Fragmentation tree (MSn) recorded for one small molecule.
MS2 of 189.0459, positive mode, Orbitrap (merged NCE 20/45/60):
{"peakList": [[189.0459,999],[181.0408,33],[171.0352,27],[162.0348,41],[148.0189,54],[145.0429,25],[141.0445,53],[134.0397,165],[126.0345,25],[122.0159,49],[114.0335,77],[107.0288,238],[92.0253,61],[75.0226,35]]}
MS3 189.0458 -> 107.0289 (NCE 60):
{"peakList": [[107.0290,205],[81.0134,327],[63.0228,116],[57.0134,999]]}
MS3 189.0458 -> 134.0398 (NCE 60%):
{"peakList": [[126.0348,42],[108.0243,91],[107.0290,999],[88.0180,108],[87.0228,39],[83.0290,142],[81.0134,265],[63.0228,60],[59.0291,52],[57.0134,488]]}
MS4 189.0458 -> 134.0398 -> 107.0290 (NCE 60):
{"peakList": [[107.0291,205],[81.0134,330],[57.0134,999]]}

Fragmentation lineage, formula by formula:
C10H6FN2O+ -(C3H2N2O)-> C7H4F+
C10H6FN2O+ -(C2HNO)-> C8H5FN+ -(CHN)-> C7H4F+
Question: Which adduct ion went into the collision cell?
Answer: [M+H-H2O]+
Question: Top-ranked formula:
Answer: C10H7FN2O2
Question: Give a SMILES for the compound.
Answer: c1ccnn1-c1cccc(F)c1C(=O)O
